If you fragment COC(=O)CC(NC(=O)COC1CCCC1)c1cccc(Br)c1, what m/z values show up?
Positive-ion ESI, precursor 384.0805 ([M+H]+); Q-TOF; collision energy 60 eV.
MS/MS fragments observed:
91.055 (rel. int. 736)(C7H7+) 92.062 (rel. int. 624) 102.047 (rel. int. 576) 180.965 (rel. int. 373)(C8H6Br+) 183.978 (rel. int. 553)(C7H7BrN+) 198.976 (rel. int. 999)(C8H8BrO+)
CCS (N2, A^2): 183.9
